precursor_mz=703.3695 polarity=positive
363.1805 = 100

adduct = [2M+Na]+
formula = C19H24N4O2
instrument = Bruker timsTOF Pro 2
collision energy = 20 eV
ccs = 285.2
